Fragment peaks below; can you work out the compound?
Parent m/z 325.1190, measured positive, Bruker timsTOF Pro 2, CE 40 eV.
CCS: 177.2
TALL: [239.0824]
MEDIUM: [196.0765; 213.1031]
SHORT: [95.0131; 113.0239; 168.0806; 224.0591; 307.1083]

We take [M+H]+, so the intact neutral weighs 325.1190 - 1.0073 = 324.1117 Da.
Against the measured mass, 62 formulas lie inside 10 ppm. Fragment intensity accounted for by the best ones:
C11H16N8O2S +0.1 ppm, 100%
C15H17FN2O5 -1.3 ppm, 100%
C18H16N2O4 +2.2 ppm, 100%
C10H20N4O6S +4.2 ppm, 100%
Tie-break: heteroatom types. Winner C18H16N2O4 (+2.2 ppm, RDBE 12); runner-up C11H16N8O2S needs more element kinds.
The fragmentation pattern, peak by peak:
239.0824 C14H11N2O2+, loss of C4H6O2
213.1031 C13H13N2O+, loss of C5H4O3
196.0765 C13H10NO+, loss of C5H7NO3
Each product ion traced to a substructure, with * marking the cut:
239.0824 *C(=O)Nc1cccc(-c2ccc3c(c2)CCO3)n1
213.1031 *Nc1cccc(-c2ccc3c(c2)CCO3)n1
196.0765 *c1cccc(-c2ccc3c(c2)CCO3)n1
Structure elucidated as O=C(O)C1(C(=O)Nc2cccc(-c3ccc4c(c3)CCO4)n2)CC1; its formula is C18H16N2O4.
